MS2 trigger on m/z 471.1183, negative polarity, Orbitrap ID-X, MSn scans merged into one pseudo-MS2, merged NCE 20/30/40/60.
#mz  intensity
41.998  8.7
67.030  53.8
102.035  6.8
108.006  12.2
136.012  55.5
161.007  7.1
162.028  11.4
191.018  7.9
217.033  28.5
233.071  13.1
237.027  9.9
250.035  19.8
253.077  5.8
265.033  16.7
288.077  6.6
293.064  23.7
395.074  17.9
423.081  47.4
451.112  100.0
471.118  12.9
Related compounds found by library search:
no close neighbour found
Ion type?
[M-H]-
Possible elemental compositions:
C21H21ClN6O5 (-1.3 ppm), C17H33ClF3O3PS2 (+1.4 ppm), C22H16F4N6O2 (-3.2 ppm), C18H22ClFN6O6 (-3.7 ppm), C18H27ClF6O3S (-3.8 ppm); 196 CHNOPSFCl formulas within 5 ppm
Provide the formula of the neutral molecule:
C22H16F4N6O2
Peaks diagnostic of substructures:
41.998 = cyanate
Structure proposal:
O=C(c1cc(Cc2n[nH]c(=O)c3ccccc23)ccc1F)N1CCn2nc(C(F)(F)F)nc2C1
Q: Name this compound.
Fluzoparib
